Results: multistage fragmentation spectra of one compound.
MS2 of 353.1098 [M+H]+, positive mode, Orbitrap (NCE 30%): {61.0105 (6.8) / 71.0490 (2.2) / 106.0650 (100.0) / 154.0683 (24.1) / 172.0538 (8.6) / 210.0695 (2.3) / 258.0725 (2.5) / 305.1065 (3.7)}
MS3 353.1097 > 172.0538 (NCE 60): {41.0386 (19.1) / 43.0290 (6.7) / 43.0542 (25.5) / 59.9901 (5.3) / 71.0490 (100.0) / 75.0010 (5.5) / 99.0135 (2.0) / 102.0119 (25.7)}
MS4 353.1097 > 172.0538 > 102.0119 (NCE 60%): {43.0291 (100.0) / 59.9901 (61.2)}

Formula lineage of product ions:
C15H21N4O2S2+ -(C9H11NOS)-> C6H10N3OS+ -(C4H6O)-> C2H4N3S+
1. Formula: C15H20N4O2S2
2. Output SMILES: CSCCC(C(=O)Nc1nnc(C2CCCO2)s1)n1cccc1
